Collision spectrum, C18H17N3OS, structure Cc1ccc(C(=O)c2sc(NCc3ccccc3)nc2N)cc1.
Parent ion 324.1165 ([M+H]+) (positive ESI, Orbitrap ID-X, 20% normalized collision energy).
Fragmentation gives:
s, above 30% of base peak: 324.1163 [C18H18N3OS+]
m, 5-30%: 119.0485 [C8H7O+]
w, below 5%: 91.0538 [C7H7+]
